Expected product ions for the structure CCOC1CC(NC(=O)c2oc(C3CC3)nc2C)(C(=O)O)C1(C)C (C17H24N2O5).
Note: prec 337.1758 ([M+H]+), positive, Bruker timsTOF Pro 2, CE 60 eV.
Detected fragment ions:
m/z: 80.050 Int.: 8 [C5H6N+]
m/z: 84.045 Int.: 13 [C4H6NO+]
m/z: 94.066 Int.: 28 [C6H8N+]
m/z: 122.061 Int.: 6 [C7H8NO+]
m/z: 123.069 Int.: 100 [C7H9NO+]
m/z: 136.040 Int.: 4 [C7H6NO2+]
m/z: 168.066 Int.: 4 [C8H10NO3+]
m/z: 191.082 Int.: 11 [C10H11N2O2+]
Collision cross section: 188.2
